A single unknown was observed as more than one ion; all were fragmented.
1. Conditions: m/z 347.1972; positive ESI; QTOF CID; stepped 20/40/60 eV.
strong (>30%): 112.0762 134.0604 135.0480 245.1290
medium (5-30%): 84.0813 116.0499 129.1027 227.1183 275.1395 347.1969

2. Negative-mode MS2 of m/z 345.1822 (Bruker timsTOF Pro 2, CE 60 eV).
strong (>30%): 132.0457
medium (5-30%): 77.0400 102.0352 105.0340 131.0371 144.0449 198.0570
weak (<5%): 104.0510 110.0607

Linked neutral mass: 346.1899 from 347.1972 as [M+H]+; 346.1895 from 345.1822 as [M-H]-
Q: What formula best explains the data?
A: C19H26N2O4
Q: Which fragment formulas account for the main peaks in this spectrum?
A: from the [M+H]+ precursor, 245.1290 C14H17N2O2+; 134.0604 C8H8NO+; 129.1027 C6H13N2O+; 116.0499 C8H6N+; 112.0762 C6H10NO+
Q: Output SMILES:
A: CC1NC(=O)CCC1NC(=O)c1ccccc1COC1CCOCC1
